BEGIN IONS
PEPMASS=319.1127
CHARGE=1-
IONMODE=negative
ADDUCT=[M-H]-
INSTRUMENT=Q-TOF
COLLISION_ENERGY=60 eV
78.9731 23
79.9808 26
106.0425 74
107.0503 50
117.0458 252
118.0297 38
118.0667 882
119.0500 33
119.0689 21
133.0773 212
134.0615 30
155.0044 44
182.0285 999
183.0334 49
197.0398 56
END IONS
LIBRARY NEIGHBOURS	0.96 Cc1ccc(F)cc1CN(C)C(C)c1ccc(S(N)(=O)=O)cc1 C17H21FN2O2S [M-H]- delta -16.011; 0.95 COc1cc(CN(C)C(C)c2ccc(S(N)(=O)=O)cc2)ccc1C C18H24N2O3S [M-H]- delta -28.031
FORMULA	C16H20N2O3S
FRAGMENTS	182.0285 C8H8NO2S-; 155.0044 C6H5NO2S-; 118.0667 C8H8N-; 107.0503 C7H7O-; 106.0425 C7H6O-
SMILES	CC(c1ccc(S(N)(=O)=O)cc1)N(C)Cc1cccc(O)c1
